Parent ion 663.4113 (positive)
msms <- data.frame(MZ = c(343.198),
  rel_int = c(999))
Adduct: [2M+Na]+
Formula: C18H28N2O3
Rdbe: 6
Instrument: Bruker timsTOF Pro 2
Collision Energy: 40 eV
Ccs: 251.5
